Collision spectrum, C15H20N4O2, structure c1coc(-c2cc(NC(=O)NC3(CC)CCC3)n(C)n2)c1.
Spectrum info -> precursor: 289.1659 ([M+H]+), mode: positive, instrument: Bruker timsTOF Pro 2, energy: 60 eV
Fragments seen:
strong (>30%): 92.0501 119.0614 149.0593 93.0528 120.0579 105.0455 106.0532 136.0879
